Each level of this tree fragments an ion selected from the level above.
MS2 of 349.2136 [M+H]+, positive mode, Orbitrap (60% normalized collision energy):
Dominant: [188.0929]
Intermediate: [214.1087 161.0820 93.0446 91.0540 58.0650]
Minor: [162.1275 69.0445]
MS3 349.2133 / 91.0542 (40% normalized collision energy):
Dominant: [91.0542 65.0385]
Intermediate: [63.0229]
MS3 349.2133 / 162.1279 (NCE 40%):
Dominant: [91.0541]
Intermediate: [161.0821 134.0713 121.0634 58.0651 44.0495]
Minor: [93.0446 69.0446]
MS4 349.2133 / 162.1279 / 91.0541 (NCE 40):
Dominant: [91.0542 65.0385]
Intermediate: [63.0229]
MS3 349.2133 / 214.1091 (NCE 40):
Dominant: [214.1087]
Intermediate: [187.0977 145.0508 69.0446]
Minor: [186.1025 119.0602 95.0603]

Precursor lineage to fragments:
C20H25N6+, minus C13H18N6 gives C7H7+
C20H25N6+, minus C9H9N5 gives C11H16N+, minus C4H9N gives C7H7+
C20H25N6+, minus C9H13N gives C11H12N5+
Deduce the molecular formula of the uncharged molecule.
C20H24N6
Compound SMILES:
c1ccc(CCCN2CCN(c3cc(-n4cccn4)ncn3)CC2)cc1
What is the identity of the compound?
4-[4-(3-phenylpropyl)piperazin-1-yl]-6-(1H-pyrazol-1-yl)pyrimidine
